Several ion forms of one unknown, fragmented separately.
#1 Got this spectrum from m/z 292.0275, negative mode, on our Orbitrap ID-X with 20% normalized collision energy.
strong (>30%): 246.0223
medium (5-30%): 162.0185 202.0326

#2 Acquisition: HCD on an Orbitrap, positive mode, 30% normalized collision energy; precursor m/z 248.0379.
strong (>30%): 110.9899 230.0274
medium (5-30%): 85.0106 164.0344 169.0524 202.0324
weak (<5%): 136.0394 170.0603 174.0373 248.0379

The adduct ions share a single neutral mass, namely 247.0293 from 292.0275 as [M+HCOO]-; 247.0306 from 248.0379 as [M+H]+.
Which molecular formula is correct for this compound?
C12H9NO3S
Assigned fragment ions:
from the [M+H]+ precursor, 230.0274 C12H8NO2S+; 202.0324 C11H8NOS+; 164.0344 C8H6NO3+; 110.9899 C5H3OS+; 85.0106 C4H5S+
In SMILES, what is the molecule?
s1cccc1C(=O)Nc1cccc(C(=O)O)c1
